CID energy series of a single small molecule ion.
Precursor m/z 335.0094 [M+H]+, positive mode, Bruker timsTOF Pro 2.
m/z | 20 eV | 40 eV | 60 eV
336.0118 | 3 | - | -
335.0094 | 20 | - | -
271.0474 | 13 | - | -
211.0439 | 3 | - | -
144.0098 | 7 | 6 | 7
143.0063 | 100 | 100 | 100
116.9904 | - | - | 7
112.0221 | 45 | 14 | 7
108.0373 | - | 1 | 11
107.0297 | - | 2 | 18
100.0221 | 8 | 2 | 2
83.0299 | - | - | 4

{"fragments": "143.0063 C7H5ClF+, 112.0221 C5H6NS+, 108.0373 C7H5F+, 107.0297 C7H4F+", "formula": "C12H12ClFN2O2S2", "smiles": "Cc1cnc(CNS(=O)(=O)Cc2cc(Cl)ccc2F)s1"}
